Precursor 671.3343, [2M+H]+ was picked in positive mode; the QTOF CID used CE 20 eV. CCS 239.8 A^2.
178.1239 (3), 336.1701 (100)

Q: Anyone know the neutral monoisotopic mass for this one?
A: 335.1634
Q: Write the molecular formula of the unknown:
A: C20H21N3O2
Q: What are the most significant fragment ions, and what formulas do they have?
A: 336.1701 C20H22N3O2+
Q: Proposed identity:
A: 2-benzyl-N-[(3-cyanophenyl)methyl]morpholine-4-carboxamide
Q: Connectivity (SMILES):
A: N#Cc1cccc(CNC(=O)N2CCOC(Cc3ccccc3)C2)c1
